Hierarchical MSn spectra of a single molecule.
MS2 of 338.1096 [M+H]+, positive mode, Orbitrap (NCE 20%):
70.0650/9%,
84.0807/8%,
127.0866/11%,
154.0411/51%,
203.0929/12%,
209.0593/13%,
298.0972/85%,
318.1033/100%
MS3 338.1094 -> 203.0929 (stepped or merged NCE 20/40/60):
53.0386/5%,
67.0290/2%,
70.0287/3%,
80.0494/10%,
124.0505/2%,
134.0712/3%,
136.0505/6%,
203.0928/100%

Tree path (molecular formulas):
C11H18F2N5O3S+ -(CH7F2NO2S)-> C10H11N4O+
1. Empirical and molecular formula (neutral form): C11H17F2N5O3S
2. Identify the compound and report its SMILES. CNS(=O)(=O)C1CCN(C(=O)Nc2cnn(C)c2C(F)F)C1
